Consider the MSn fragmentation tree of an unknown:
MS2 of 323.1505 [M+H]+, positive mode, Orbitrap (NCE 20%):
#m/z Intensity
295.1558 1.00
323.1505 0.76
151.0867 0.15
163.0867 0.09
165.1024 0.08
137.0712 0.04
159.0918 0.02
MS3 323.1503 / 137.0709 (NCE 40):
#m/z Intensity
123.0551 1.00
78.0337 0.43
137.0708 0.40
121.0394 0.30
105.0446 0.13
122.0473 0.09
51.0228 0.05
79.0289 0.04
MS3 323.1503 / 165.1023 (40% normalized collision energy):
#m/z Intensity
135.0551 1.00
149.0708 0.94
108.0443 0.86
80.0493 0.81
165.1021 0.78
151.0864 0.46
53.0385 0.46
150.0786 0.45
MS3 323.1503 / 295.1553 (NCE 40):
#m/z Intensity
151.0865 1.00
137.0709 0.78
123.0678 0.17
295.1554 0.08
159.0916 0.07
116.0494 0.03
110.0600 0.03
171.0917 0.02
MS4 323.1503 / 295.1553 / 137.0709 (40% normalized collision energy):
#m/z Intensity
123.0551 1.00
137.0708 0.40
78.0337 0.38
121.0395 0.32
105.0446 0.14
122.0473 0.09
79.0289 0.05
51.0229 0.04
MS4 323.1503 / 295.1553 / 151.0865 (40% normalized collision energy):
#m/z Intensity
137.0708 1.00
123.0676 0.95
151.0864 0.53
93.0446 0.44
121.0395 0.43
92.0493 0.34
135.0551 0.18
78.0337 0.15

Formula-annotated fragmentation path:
C18H19N4O2+, minus C11H10N2O gives C7H9N2O+
C18H19N4O2+, minus C9H6N2O gives C9H13N2O+
C18H19N4O2+, minus CO gives C17H19N4O+, minus C10H10N2 gives C7H9N2O+
C18H19N4O2+, minus CO gives C17H19N4O+, minus C9H8N2 gives C8H11N2O+
1. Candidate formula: C18H18N4O2
2. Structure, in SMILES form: COc1cc(N2CCN(Cc3cccc(C#N)c3)CC2=O)ccn1
